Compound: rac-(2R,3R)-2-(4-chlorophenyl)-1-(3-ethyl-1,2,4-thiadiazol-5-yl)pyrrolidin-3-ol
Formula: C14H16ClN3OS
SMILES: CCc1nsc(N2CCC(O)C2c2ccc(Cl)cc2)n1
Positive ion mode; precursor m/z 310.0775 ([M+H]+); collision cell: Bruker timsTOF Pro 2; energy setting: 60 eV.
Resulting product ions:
125.0160, 100 "C7H6Cl+"
88.0221, 48
128.0626, 32 "C10H8+"
111.0002, 31 "C6H4Cl+"
87.0017, 27 "C2H3N2S+"
142.0441, 21 "C5H8N3S+"
127.0554, 17 "C10H7+"
115.0549, 14 "C9H7+"
143.0739, 12 "C10H9N+"
138.9955, 11 "C5H3N2OS+"
116.0620, 8 "C9H8+"
75.0017, 8
89.0393, 8 "C7H5+"
99.0001, 5
149.0156, 3 "C9H6Cl+"
103.0548, 3 "C8H7+"
103.0330, 3
130.0439, 3 "C4H8N3S+"
203.0389, 2
75.0236, 2 "C6H3+"
CCS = 165.8
